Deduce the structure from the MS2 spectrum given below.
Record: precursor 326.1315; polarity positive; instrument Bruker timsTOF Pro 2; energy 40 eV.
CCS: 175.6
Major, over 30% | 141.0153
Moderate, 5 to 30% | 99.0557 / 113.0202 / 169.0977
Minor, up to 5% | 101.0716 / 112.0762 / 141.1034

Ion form [M+H]+; neutral M computed as 326.1315 - 1.0073 = 325.1242.
Accurate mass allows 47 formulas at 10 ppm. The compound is C15H17F2N3O3 (+1.3 ppm, 8 rings plus double bonds).
Given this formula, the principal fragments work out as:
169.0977 C8H13N2O2+, loss of C7H5F2NO
141.0153 C7H3F2O+, loss of C8H15N3O2
113.0202 C6H3F2+, loss of C9H15N3O3
99.0557 C4H7N2O+, loss of C11H11F2NO2
Substructures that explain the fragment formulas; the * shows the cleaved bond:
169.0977 *CCCC(=O)N1CCNC(=O)C1
141.0153 *C(=O)c1ccc(F)cc1F
113.0202 *c1ccc(F)cc1F
99.0557 *N1CCNC(=O)C1
Confirmed: O=C1CN(C(=O)CCCNC(=O)c2ccc(F)cc2F)CCN1 (C15H17F2N3O3).
